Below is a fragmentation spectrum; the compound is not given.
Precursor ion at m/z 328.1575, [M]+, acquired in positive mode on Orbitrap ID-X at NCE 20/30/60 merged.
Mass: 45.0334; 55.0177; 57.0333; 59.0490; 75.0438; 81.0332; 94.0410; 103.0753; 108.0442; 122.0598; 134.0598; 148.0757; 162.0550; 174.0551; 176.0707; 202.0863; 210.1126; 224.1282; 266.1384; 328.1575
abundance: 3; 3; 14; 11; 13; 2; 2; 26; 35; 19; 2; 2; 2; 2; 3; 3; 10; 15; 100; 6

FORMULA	C16H26NO4S+
CLASS	Benzenoids > Phenol ethers
SMILES	c1(OCC(O)COCC)ccc(NC(=O)CC[S+](C)C)cc1
NAME	Suplatast
